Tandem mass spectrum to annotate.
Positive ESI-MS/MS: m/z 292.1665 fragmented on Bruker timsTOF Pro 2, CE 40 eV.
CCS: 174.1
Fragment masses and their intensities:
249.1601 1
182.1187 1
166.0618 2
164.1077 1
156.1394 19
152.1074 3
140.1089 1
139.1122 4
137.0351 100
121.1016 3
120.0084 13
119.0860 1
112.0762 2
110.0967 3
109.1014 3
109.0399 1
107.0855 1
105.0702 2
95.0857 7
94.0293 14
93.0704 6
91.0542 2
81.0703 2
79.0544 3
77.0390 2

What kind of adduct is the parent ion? [M+H]+. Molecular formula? C15H21N3O3. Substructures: amide, pyrrolidine. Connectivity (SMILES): CC1N(C(=O)c2cc(C(N)=O)c[nH]2)CCC12CCOCC2.
